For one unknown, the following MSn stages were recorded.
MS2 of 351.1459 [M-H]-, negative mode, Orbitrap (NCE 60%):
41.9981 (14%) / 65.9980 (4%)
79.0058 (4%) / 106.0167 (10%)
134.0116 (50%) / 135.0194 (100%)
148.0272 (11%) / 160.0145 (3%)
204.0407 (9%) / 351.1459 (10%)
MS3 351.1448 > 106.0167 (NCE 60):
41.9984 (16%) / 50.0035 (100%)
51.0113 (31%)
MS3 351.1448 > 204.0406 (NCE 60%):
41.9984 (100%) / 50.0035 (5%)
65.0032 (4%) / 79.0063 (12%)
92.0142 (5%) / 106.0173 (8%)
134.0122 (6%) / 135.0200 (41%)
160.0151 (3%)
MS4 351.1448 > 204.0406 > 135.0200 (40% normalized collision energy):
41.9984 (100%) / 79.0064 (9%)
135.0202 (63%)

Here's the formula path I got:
C19H19N4O3- -(C14H17N2O2)-> C5H2N2O-
C19H19N4O3- -(C10H13N)-> C9H6N3O3- -(C3H3NO)-> C6H3N2O2-
- Determine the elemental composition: C19H20N4O3
- In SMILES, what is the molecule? Cc1cccc(N2CCN(C(=O)c3ccc4oc(=O)[nH]c4n3)CC2)c1C
